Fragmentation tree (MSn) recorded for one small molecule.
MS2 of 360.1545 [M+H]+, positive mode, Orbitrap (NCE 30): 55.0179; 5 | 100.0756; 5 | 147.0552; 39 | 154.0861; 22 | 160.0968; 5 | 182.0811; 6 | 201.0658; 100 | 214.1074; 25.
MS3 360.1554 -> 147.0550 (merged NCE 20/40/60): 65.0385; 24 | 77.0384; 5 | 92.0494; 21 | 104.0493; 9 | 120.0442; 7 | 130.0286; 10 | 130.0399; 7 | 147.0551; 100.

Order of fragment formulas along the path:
C18H22N3O5+ -(C10H15NO4)-> C8H7N2O+
{"formula": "C18H21N3O5", "smiles": "COC(=O)C1CC(OC)CN1C(=O)CCn1cnc2ccccc2c1=O"}
